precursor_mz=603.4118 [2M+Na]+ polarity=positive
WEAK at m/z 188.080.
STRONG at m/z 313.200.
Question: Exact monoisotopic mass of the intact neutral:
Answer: 290.2107
Question: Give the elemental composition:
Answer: C16H26N4O
Question: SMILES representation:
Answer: CC(C)n1ccc(CNC(=O)N2CCC(CC3CC3)C2)n1
Question: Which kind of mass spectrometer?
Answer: Bruker timsTOF Pro 2
Question: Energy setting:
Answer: 60 eV
Question: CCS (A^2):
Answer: 253.4
